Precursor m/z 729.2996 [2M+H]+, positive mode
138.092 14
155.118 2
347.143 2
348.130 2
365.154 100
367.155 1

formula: C18H24N2O4S
smiles: CCS(=O)(=O)c1cccc(CC(=O)NC2CCC(=O)NC23CCC3)c1
instrument: Bruker timsTOF Pro 2
collision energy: stepped 20/40/60 eV
ccs: 250.1
